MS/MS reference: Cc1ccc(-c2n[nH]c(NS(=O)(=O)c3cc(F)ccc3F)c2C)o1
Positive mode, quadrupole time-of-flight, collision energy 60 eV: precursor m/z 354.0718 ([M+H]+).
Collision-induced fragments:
strong (>30%): 134.0717 [C7H8N3+] 176.0822 [C9H10N3O+] 160.0874 [C9H10N3+] 77.0387 [C6H5+] 162.0668 107.0608 133.0723 144.0559 [C8H6N3+]
Ion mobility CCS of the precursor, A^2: 178.2
